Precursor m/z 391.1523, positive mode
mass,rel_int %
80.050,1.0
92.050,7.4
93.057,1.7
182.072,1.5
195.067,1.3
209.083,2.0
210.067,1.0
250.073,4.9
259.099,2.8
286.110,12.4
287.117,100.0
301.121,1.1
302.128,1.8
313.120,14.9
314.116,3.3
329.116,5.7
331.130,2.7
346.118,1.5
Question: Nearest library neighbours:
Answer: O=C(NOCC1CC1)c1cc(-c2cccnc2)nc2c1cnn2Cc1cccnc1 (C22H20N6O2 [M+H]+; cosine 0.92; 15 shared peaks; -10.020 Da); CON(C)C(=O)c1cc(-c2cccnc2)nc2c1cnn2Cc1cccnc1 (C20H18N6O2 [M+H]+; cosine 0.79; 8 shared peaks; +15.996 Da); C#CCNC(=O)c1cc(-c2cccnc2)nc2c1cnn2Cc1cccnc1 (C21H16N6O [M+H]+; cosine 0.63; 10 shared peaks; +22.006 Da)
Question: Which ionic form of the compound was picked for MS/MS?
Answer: [M+H]+
Question: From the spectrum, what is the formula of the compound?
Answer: C20H18N6O3
Question: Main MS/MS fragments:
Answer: 329.116 C18H13N6O+, 313.120 C18H13N6+, 286.110 C17H12N5+, 250.073 C13H8N5O+, 92.050 C6H6N+
Question: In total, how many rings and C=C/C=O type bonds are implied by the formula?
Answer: 15
Question: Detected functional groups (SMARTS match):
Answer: amide, alcohol, pyridine, pyrazole
Question: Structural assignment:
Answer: O=C(NOCCO)c1cc(-c2cccnc2)nc2c1cnn2Cc1cccnc1
Question: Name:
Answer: N-(2-hydroxyethoxy)-6-(pyridin-3-yl)-1-[(pyridin-3-yl)methyl]-1H-pyrazolo[3,4-b]pyridine-4-carboxamide
Question: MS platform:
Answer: Bruker timsTOF Pro 2
Question: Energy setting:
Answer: 40 eV
Question: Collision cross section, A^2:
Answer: 195.1
